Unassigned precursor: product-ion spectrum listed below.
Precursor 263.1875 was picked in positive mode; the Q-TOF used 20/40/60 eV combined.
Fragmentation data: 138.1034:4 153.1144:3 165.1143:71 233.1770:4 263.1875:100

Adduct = [M+H]+
Neutral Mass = 262.1794
Precursor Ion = C14H23N4O+
Fragments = 233.1770 C13H21N4+, 165.1143 C8H13N4+, 138.1034 C7H12N3+
Neutral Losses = CH2O (formaldehyde) to 233.1770
Formula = C14H22N4O
Rdbe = 6
Groups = aniline nitrogen; piperidine
Smiles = CCc1nnc(N2CCC3(CCO3)CC2)nc1CC
Name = 7-(5,6-diethyl-1,2,4-triazin-3-yl)-1-oxa-7-azaspiro[3.5]nonane
